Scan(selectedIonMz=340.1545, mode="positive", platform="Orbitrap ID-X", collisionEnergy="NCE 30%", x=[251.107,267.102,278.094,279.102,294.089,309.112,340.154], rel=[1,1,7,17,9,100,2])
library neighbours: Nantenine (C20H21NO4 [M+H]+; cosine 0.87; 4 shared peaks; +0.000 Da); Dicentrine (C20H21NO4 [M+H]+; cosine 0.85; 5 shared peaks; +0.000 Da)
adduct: [M+H]+
formula: C20H21NO4
rdbe: 11
name: Crebanine
smiles: COc1ccc2c(c1OC)CC1c3c(cc4c(c3-2)OCO4)CCN1C
main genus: Stephania
